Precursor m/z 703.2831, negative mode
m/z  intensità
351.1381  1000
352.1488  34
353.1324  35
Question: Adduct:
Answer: [2M-H]-
Question: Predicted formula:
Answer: C17H24N2O4S
Question: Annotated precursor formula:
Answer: C34H47N4O8S2-
Question: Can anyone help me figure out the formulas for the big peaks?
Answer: 351.1381 C17H23N2O4S-
Question: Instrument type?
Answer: Bruker timsTOF Pro 2
Question: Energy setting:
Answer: 20 eV
Question: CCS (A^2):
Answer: 252.8
